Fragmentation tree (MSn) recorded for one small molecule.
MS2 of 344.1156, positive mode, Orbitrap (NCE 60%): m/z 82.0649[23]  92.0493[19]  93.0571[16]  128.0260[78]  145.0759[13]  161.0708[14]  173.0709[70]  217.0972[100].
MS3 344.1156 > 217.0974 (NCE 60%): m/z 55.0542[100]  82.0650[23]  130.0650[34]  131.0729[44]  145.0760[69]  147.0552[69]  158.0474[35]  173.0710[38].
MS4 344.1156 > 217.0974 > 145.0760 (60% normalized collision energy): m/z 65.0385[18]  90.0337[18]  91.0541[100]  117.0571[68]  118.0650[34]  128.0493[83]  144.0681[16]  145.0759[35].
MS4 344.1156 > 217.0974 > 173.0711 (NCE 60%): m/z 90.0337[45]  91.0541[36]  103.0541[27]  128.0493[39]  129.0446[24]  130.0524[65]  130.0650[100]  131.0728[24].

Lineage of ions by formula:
C18H19ClN3O2+ -(C6H6ClN)-> C12H13N2O2+ -(C3H4O2)-> C9H9N2+
C18H19ClN3O2+ -(C6H6ClN)-> C12H13N2O2+ -(C2H4O)-> C10H9N2O+
So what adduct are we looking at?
[M+H]+
Predicted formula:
C18H18ClN3O2
What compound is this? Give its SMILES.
O=C(Nc1cccc(N2CCCCC2=O)c1)Nc1ccccc1Cl
